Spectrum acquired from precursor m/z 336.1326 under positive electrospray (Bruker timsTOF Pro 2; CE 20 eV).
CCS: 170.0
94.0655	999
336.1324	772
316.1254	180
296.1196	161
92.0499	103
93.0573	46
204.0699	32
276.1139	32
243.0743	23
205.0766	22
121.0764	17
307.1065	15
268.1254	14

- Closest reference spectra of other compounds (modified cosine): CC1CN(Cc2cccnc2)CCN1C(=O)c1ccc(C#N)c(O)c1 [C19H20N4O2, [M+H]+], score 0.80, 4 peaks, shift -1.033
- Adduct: [M+H]+
- Which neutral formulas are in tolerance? C17H16F3N3O (+2.3 ppm), C9H20F3N5O3S (+4.3 ppm), C12H22F4NO3P (-6.0 ppm), C10H13F4N9 (+6.9 ppm); 57 CHNOPSFCl formulas within 10 ppm
- Top-ranked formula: C17H16F3N3O
- Peak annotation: 316.1254 C17H16F2N3O+, 296.1196 C17H15FN3O+, 94.0655 C6H8N+, 93.0573 C6H7N+, 92.0499 C6H6N+
- What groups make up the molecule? lactam; tertiary amine; benzene ring; pyridine; piperazine; trifluoromethyl
- Output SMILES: O=C1NCCN(Cc2cccnc2)C1c1ccccc1C(F)(F)F
- Name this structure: 4-[(pyridin-3-yl)methyl]-3-[2-(trifluoromethyl)phenyl]piperazin-2-one
